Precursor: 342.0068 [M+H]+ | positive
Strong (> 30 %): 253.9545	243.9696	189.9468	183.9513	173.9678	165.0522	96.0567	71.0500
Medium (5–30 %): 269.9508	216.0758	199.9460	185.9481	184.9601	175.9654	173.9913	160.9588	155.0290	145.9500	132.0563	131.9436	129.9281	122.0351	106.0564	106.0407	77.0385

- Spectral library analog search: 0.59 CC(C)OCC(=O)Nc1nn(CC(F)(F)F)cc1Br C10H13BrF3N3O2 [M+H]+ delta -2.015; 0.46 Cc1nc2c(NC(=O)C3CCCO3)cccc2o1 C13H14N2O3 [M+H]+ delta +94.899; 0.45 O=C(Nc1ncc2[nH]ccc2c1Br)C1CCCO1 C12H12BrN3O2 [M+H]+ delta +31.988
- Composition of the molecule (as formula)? C10H11BrF3N3O2
- Ion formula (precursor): C10H12BrF3N3O2+
- Major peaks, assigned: 269.9508 C6H4BrF3N3O+, 253.9545 C6H4BrF3N3+, 216.0758 C9H9F3N3+, 145.9500 C3H3BrN2+, 71.0500 C4H7O+
- how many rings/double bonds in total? 5
- Identify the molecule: N-[4-bromo-1-(2,2,2-trifluoroethyl)-1H-pyrazol-3-yl]oxolane-2-carboxamide
- Structure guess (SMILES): O=C(Nc1nn(CC(F)(F)F)cc1Br)C1CCCO1
- Instrument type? Bruker timsTOF Pro 2
- Collision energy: 60 eV
- Collision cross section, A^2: 159.8
